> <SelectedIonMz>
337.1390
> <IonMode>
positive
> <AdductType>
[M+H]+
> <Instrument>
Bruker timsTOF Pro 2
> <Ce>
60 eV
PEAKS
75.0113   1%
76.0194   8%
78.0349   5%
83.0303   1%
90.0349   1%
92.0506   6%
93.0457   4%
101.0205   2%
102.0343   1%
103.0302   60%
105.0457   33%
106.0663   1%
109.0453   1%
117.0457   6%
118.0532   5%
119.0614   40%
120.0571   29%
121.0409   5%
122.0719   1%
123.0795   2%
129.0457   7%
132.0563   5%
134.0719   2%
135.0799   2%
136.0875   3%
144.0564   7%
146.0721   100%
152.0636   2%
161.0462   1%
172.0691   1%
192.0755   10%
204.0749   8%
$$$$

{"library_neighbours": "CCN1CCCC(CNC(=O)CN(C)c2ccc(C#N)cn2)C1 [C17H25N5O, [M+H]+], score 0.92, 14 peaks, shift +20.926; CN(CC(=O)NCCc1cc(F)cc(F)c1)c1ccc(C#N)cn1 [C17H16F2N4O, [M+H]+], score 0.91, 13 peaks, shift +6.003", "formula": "C15H15F3N6", "fragments": "146.0721 C8H8N3+, 119.0614 C7H7N2+, 103.0302 C6H3N2+", "smiles": "CN(Cc1nnc2n1CCCC2C(F)(F)F)c1ccc(C#N)cn1"}
